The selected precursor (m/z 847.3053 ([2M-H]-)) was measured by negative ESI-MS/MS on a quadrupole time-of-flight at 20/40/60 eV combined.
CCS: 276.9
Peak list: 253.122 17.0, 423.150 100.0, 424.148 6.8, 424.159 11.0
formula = C22H24N4O3S
precursor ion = C44H47N8O6S2-
